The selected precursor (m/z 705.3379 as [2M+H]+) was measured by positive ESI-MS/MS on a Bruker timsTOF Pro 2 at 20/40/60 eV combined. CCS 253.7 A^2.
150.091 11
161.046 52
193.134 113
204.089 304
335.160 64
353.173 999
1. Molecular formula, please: C18H20N6O2
2. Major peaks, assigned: 353.173 C18H21N6O2+; 204.089 C9H10N5O+; 193.134 C11H17N2O+
3. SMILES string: COc1ccccc1C1CN(C(=O)Cc2nc3ncccn3n2)CCN1
